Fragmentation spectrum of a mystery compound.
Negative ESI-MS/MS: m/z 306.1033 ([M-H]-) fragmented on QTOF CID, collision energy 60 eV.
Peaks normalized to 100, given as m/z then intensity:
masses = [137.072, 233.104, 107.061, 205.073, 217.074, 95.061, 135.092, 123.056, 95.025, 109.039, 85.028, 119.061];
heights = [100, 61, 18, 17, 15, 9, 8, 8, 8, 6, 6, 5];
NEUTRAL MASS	307.1103
PRECURSOR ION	C13H16N5O2S-
FRAGMENTS	137.072 C7H9N2O-; 107.061 C6H7N2-; 95.061 C5H7N2-
FORMULA	C13H17N5O2S
RDBE	8
GROUPS	amide; pyrazole
SMILES	CCn1cc(C2OCCC2C(=O)Nc2nnc(C)s2)cn1
